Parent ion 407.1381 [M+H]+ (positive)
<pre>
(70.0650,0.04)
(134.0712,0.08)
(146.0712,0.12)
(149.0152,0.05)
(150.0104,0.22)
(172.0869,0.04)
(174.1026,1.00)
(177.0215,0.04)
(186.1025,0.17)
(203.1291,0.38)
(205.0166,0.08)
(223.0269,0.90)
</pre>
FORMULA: C21H19ClN6O
FRAGMENTS: 205.0166 C10H6ClN2O+, 203.1291 C11H15N4+, 186.1025 C11H12N3+, 177.0215 C9H6ClN2+, 174.1026 C10H12N3+, 146.0712 C8H8N3+, 134.0712 C7H8N3+, 70.0650 C4H8N+
SMILES: O=C(c1cc(-c2ccc(Cl)cc2)n[nH]1)N1CCCC(c2nnc3ccccn23)C1
INSTRUMENT: Orbitrap ID-X
COLLISION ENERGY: NCE 60%
